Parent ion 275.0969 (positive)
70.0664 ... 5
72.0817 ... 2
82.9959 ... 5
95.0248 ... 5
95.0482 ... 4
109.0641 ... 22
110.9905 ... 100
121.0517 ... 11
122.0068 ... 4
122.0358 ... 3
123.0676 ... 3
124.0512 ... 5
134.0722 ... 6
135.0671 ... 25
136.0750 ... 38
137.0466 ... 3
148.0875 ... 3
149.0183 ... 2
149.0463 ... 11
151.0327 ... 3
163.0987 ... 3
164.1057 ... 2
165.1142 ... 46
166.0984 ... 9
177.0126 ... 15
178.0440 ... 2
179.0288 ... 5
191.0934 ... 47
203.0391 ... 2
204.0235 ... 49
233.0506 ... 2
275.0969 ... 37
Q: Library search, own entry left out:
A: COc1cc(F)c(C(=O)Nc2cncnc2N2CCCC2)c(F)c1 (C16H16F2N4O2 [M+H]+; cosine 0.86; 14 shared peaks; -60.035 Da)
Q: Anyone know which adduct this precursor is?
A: [M+H]+
Q: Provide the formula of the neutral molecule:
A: C13H14N4OS
Q: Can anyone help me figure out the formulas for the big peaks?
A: 204.0235 C9H6N3OS+, 191.0934 C9H11N4O+, 165.1142 C8H13N4+, 135.0671 C6H7N4+, 110.9905 C5H3OS+
Q: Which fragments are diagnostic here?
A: 70.0664 = pyrrolinium (proline/pyrrolidine immonium)
Q: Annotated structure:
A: O=C(Nc1cncnc1N1CCCC1)c1ccsc1
Q: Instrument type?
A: Bruker timsTOF Pro 2
Q: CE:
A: 40 eV
Q: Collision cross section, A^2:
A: 164.0
